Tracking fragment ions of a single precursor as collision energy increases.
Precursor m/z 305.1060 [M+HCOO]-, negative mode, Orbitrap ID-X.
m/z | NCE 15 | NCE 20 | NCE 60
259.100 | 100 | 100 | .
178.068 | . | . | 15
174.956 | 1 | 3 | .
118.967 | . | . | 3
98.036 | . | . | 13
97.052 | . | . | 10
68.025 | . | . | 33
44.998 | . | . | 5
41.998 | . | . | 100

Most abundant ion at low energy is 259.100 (C13H12FN4O-); at high energy it is 41.998 (CNO-).
What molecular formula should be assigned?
C13H13FN4O
Structure, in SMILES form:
O=C(NCc1ncn[nH]1)C1CC1c1ccc(F)cc1
Identify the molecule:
(1R,2R)-2-(4-fluorophenyl)-N-[(4H-1,2,4-triazol-3-yl)methyl]cyclopropane-1-carboxamide
